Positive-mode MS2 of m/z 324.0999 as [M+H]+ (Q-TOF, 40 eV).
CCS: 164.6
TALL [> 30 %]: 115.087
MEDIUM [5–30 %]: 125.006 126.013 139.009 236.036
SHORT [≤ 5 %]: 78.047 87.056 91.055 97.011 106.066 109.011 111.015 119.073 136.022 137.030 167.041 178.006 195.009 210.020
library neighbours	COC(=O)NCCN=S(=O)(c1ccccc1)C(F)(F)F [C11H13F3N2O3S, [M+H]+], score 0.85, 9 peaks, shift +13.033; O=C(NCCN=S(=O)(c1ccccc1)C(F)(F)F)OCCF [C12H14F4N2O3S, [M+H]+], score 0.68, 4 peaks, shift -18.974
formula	C12H16F3N3O2S
smiles	CCNC(=O)NCCN=S(=O)(c1ccccc1)C(F)(F)F
